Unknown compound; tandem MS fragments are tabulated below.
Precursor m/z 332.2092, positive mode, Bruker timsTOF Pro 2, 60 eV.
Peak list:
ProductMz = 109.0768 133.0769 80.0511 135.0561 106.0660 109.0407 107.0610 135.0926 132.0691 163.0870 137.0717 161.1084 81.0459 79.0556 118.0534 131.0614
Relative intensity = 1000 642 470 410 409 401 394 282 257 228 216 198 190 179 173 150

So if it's [M+H]+, the molecule itself is 332.2092 - 1.0073 = 331.2019 Da.
Within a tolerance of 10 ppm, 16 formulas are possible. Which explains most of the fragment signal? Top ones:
C14H26FN5O3 -0.1 ppm, 68%
C17H25N5O2 +3.3 ppm, 85%
C12H23F2N9 -7.6 ppm, 64%
C22H25N3 -8.8 ppm, 63%
Fragment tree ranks C17H25N5O2 first (+3.3 ppm, RDBE 8).
Can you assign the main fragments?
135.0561 C7H7N2O+, loss of C10H19N3O
133.0769 C8H9N2+, loss of C9H17N3O2
109.0768 C6H9N2+, loss of C11H17N3O2
106.0660 C7H8N+, loss of C10H18N4O2
80.0511 C5H6N+, loss of C12H20N4O2
Correct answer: Cn1ccc(C(C)NC(=O)c2cn(CC)nc2C2CCOCC2)n1 with formula C17H25N5O2
